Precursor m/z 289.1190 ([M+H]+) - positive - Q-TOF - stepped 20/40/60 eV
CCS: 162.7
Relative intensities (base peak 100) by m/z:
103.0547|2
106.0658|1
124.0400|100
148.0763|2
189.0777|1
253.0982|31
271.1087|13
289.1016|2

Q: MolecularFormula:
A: C15H16N2O4
Q: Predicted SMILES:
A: CCc1ocnc1C(=O)Nc1cccc(CCC(=O)O)c1
Q: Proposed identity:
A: 3-[3-(5-ethyl-1,3-oxazole-4-amido)phenyl]propanoic acid
